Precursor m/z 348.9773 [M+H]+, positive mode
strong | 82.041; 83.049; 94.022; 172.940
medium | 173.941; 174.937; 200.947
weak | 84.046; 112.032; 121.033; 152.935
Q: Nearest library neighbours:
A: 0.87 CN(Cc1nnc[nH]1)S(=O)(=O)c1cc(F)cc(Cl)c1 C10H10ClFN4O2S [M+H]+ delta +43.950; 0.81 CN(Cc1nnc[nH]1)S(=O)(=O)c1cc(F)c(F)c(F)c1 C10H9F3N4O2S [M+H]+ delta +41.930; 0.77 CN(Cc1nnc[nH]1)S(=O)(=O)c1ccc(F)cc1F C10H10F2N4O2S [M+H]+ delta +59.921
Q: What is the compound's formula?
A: C10H10BrFN4O2S
Q: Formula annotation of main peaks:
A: 172.940 C6H3BrF+, 94.022 C6H3F+
Q: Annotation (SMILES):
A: CN(Cc1nnc[nH]1)S(=O)(=O)c1cc(F)ccc1Br
Q: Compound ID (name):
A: 2-bromo-5-fluoro-N-methyl-N-[(4H-1,2,4-triazol-3-yl)methyl]benzene-1-sulfonamide
Q: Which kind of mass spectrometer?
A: Bruker timsTOF Pro 2
Q: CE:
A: 60 eV
Q: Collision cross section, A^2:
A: 165.2
